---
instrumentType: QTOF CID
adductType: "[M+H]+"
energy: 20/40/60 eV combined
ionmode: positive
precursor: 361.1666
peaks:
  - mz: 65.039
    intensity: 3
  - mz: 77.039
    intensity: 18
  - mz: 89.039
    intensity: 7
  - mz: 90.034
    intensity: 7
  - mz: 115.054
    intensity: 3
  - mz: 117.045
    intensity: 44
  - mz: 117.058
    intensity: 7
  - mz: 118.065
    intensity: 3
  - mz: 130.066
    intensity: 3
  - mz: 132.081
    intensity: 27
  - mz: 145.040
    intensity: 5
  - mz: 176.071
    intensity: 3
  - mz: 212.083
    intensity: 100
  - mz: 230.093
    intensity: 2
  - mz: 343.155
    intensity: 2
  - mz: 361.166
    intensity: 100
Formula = C21H20N4O2
Groups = amide; alcohol; benzene ring
Smiles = O=C(c1nc(C2CC2)n(-c2ccccc2)n1)N1CC(CO)c2ccccc21
